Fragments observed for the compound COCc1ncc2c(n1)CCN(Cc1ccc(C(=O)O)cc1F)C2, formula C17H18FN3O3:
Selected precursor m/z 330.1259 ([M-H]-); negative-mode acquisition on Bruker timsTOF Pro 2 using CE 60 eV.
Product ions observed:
STRONG at m/z 176.0833 / 149.0712 / 144.0566.
MEDIUM at m/z 146.0708 / 142.0411 / 123.0556 / 117.0456 / 75.0245.
